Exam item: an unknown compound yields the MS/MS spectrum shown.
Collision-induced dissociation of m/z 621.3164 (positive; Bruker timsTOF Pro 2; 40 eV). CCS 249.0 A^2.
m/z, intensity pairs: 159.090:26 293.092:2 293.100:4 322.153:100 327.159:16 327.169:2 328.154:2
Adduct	[2M+Na]+
Precursor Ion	C34H42N6NaO4+
Formula	C17H21N3O2
Rdbe	9
Groups	urea; pyridine; furan
Smiles	Cc1ccc(CN(C)C(=O)NC2CCCc3occc32)nc1
